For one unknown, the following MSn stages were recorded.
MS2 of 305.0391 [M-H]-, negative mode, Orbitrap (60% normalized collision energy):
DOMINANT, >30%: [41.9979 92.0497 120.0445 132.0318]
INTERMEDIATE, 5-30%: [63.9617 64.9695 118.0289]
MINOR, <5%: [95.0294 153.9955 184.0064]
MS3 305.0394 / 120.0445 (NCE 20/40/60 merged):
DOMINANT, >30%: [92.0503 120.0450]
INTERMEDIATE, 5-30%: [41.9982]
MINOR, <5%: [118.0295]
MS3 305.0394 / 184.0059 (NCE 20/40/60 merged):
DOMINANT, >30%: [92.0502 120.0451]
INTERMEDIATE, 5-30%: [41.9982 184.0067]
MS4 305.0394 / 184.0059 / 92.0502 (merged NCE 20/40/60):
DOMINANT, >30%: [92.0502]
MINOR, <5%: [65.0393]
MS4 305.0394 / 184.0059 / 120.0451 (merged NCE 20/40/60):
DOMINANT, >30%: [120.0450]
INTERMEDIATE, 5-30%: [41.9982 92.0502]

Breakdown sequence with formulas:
C14H10FN2O3S-, minus C7H4FN gives C7H6NO3S-, minus CO3S gives C6H6N-
C14H10FN2O3S-, minus C7H4FN gives C7H6NO3S-, minus O2S gives C7H6NO-
1. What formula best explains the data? C14H11FN2O3S
2. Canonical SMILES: O=C1Nc2ccccc2S(=O)(=O)N1Cc1ccc(F)cc1
